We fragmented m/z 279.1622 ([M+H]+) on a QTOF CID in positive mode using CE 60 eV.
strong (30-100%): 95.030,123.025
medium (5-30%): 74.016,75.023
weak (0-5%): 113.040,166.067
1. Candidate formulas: C16H23ClN2 (-0.2 ppm), C13H26O4S (-0.9 ppm), C14H19FN4O (+2.3 ppm), C7H16F2N10 (+7.8 ppm); 15 CHNOPSFCl formulas within 10 ppm
2. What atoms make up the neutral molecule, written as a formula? C14H19FN4O
3. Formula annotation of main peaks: 166.067 C9H9FNO+, 123.025 C7H4FO+, 95.030 C6H4F+, 75.023 C6H3+
4. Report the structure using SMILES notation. c1(F)ccc(C(=O)NCCN=C(N)NCC(=C)C)cc1
